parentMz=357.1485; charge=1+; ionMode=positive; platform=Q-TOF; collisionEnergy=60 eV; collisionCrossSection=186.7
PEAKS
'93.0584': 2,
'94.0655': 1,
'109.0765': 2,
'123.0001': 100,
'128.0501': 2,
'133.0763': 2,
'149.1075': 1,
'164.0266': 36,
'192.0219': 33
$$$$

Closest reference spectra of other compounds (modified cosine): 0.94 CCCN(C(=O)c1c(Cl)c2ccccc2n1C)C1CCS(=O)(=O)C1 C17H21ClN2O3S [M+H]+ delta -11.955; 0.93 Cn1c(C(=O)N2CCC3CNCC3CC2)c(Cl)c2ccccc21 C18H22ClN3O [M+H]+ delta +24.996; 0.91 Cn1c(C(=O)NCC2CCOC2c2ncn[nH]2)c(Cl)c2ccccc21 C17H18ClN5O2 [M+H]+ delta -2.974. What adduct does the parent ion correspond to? [M+H]+. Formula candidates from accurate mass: C9H21F5N6OS (-1.5 ppm), C19H21ClN4O (+2.3 ppm), C9H22ClFN10S (-2.8 ppm), C18H21N4O2P (+2.8 ppm), C17H25FN2OS2 (+5.6 ppm); 79 CHNOPSFCl formulas within 10 ppm. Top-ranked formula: C19H21ClN4O. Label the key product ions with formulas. 192.0219 C10H7ClNO+; 164.0266 C9H7ClN+. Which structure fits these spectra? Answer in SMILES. Cc1n[nH]c(C)c1C1CCCN1C(=O)c1c(Cl)c2ccccc2n1C. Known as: 3-chloro-2-[2-(3,5-dimethyl-1H-pyrazol-4-yl)pyrrolidine-1-carbonyl]-1-methyl-1H-indole.
